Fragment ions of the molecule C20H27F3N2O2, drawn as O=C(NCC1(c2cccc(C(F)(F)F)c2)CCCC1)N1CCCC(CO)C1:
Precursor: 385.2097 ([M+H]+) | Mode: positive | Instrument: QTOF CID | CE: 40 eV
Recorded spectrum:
228.1024;33 185.0577;31 159.0431;53 142.0867;28 116.1078;1000 98.0975;292 88.0403;23 81.0712;26
Ion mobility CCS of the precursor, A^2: 182.9
